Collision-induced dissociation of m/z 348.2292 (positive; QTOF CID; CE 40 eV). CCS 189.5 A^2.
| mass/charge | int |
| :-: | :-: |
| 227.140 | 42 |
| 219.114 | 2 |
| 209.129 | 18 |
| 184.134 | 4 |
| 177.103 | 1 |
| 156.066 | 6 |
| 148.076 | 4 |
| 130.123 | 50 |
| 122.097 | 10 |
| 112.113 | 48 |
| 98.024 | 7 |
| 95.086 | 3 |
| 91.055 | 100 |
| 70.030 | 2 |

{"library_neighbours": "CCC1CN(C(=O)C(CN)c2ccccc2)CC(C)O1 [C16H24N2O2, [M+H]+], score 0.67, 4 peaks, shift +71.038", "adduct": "[M+H]+", "formula": "C19H29N3O3", "precursor_ion": "C19H30N3O3+", "fragments": "227.140 C11H19N2O3+; 209.129 C11H17N2O2+; 130.123 C7H16NO+; 112.113 C7H14N+; 91.055 C7H7+", "diagnostic_ions": "91.055 = benzyl/tropylium", "smiles": "C1N(C(=O)CCNC(=O)N(C)Cc2ccccc2)CC(C)OC1(C)C"}
